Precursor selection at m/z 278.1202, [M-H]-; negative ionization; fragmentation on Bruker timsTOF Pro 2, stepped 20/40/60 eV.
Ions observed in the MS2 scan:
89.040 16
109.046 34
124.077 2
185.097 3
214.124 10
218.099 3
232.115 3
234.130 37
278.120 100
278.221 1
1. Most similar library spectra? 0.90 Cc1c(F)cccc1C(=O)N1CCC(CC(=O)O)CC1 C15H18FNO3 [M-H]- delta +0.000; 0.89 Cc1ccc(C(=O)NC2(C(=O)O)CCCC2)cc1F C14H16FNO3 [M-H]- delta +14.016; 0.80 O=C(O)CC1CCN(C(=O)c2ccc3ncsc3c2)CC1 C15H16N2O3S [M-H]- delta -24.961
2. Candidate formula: C15H18FNO3
3. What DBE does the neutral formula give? 7
4. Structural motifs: carboxylic acid; amide; benzene ring; piperidine; aryl fluoride
5. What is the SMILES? Cc1c(F)cccc1C(=O)N1CCC(C(=O)O)C(C)C1
6. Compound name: rac-(3R,4R)-1-(3-fluoro-2-methylbenzoyl)-3-methylpiperidine-4-carboxylic acid
